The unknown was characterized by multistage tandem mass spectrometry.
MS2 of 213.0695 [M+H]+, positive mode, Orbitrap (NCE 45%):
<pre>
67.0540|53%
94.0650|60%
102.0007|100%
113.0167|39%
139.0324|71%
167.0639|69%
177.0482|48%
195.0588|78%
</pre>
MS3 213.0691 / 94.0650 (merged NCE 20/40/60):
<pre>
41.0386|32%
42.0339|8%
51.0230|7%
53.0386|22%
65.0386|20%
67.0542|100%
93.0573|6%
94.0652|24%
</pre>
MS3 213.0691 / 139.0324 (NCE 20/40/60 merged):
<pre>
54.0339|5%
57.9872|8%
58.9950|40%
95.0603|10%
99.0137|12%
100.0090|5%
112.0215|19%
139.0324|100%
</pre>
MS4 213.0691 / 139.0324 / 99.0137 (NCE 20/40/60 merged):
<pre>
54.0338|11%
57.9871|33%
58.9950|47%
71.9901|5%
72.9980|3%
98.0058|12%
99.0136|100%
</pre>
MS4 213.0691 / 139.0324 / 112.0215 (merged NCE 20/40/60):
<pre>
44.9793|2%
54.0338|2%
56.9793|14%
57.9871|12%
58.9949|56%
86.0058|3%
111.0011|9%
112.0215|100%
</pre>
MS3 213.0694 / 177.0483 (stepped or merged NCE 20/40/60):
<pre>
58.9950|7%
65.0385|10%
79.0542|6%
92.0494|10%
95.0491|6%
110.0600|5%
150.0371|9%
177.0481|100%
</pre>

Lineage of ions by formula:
C9H13N2O2S+, minus C3H5NO2S gives C6H8N+
C9H13N2O2S+, minus C3H6O2 gives C6H7N2S+, minus C2H2N gives C4H5NS+
C9H13N2O2S+, minus C3H6O2 gives C6H7N2S+, minus CHN gives C5H6NS+
C9H13N2O2S+, minus H4O2 gives C9H9N2S+
1. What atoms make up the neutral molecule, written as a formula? C9H12N2O2S
2. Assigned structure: O=C(O)C1CCCN(c2nccs2)C1
